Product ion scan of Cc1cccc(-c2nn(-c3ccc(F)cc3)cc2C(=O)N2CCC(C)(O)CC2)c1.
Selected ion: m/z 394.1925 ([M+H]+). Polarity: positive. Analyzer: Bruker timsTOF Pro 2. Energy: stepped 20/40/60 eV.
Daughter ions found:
**weak [<5%]** 158.061,130.066,236.076,95.030,223.091,250.091
**medium [5-30%]** 394.193,376.183,251.099,122.041
**strong [>30%]** 279.094
